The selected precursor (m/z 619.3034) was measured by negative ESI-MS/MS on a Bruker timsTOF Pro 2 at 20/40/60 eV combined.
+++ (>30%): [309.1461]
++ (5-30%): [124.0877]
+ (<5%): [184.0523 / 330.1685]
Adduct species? [2M-H]-. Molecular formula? C16H18N6O. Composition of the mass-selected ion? C32H35N12O2-. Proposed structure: c1(-c2ccccc2NC(=O)c2ncn(C(C)(C)C)n2)cc[nH]n1. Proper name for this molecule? 1-tert-butyl-N-[2-(1H-pyrazol-3-yl)phenyl]-1H-1,2,4-triazole-3-carboxamide.
